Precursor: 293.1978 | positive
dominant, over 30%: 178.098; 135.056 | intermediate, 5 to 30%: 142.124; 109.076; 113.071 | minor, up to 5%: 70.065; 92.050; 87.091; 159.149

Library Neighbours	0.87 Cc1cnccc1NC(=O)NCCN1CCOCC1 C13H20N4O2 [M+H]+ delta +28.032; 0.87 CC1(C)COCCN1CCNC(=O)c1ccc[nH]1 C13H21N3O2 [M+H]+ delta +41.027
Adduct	[M+H]+
Formula	C15H24N4O2
Smiles	Cc1cc(NC(=O)NCCN2CCOCC2(C)C)ccn1
Name	1-[2-(3,3-dimethylmorpholin-4-yl)ethyl]-3-(2-methylpyridin-4-yl)urea
Instrument	Bruker timsTOF Pro 2
Collision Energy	40 eV
Ccs	172.8
